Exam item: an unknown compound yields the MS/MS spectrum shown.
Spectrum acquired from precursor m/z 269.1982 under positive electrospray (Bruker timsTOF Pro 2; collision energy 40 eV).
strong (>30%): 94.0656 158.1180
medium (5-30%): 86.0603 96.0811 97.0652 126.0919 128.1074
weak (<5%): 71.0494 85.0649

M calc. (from [M+H]+): 269.1982 - 1.0073 = 268.1909 Da
10 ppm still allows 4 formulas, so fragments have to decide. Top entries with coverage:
C10H25FN4O3 -0.5 ppm, 0%
C13H24N4O2 +3.7 ppm, 100%
C8H25ClN8 +6.9 ppm, 0%
C8H22F2N8 -9.8 ppm, 13%
m/z 158.1180 is explained by C13H24N4O2 as C8H16NO2+; no subformula of C8H22F2N8 matches it.
Fragment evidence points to C13H24N4O2; deviation +3.7 ppm, 4 rings plus double bonds.
Working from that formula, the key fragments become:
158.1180 C8H16NO2+, loss of C5H9N3
128.1074 C7H14NO+, loss of C6H11N3O
126.0919 C7H12NO+, loss of C6H13N3O
97.0652 C6H9O+, loss of C7H16N4O
96.0811 C6H10N+, loss of C7H15N3O2
94.0656 C6H8N+, loss of C7H17N3O2
86.0603 C4H8NO+, loss of C9H17N3O
Bond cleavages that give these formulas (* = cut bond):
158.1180 *CN1CC(OC)CC1COC
The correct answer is 5-{[(2S,4S)-4-methoxy-2-(methoxymethyl)pyrrolidin-1-yl]methyl}-1-propyl-1H-1,2,4-triazole, C13H24N4O2, SMILES CCCn1ncnc1CN1CC(OC)CC1COC.
Mirror-image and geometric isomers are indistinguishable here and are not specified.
